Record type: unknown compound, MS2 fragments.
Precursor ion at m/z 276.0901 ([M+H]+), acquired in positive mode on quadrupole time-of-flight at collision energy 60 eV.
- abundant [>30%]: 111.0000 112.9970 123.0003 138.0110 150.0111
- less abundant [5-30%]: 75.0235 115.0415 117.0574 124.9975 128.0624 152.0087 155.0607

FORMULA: C14H14ClN3O
SMILES: Cc1nn(-c2ccc(Cl)cc2)cc1C(=O)NC1CC1
